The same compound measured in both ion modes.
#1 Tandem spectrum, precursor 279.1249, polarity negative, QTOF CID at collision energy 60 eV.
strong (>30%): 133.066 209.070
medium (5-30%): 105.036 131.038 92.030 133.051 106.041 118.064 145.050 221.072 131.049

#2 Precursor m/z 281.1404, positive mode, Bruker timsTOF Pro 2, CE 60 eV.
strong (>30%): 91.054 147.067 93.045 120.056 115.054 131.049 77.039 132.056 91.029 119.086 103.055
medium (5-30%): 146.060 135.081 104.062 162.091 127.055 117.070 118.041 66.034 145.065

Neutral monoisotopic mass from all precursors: 280.1322 from 279.1249 as [M-H]-; 280.1331 from 281.1404 as [M+H]+.
Which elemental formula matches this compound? C16H16N4O
Major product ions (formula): from the [M+H]+ precursor, 147.067 C7H7N4+, 120.056 C6H6N3+, 115.054 C9H7+, 93.045 C5H5N2+, 91.054 C7H7+
SMILES: Cc1cnc(N2CCc3cc(O)c(C)cc3C2)c(C#N)n1
Name: 3-(6-hydroxy-7-methyl-1,2,3,4-tetrahydroisoquinolin-2-yl)-6-methylpyrazine-2-carbonitrile
